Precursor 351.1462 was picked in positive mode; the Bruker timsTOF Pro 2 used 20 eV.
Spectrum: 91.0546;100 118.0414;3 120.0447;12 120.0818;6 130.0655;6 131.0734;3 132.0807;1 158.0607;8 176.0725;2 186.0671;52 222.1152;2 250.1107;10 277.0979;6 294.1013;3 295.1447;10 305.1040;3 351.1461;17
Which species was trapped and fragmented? [M+H]+. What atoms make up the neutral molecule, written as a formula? C19H18N4O3. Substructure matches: ester, amide, benzene ring. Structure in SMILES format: CCOC(=O)c1ccc(NC(=O)c2cn(Cc3ccccc3)nn2)cc1.
